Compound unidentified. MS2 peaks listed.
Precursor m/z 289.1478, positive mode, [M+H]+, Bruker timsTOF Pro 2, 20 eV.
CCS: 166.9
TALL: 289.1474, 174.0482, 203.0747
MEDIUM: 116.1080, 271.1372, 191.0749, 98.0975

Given [M+H]+, one obtains M = 289.1478 - 1.0073 = 288.1405 Da.
Of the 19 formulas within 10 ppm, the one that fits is C12H18F2N4O2 (+2.6 ppm, RDBE 5).
My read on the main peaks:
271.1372 C12H17F2N4O+, loss of water (H2O)
203.0747 C7H9F2N4O+, loss of C5H10O
191.0749 C6H9F2N4O+, loss of C6H10O
174.0482 C6H6F2N3O+, loss of C6H13NO
116.1080 C6H14NO+, loss of C6H5F2N3O
Cleavage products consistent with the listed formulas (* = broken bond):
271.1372 *C(C)(C)C1CN(C(=O)Nc2ccn(CC(F)F)n2)C1
191.0749 *N(*)C(=O)Nc1ccn(CC(F)F)n1
174.0482 *C(=O)Nc1ccn(CC(F)F)n1
116.1080 *N1CC(C(C)(C)O)C1
Everything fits CC(C)(O)C1CN(C(=O)Nc2ccn(CC(F)F)n2)C1, a C12H18F2N4O2 molecule.
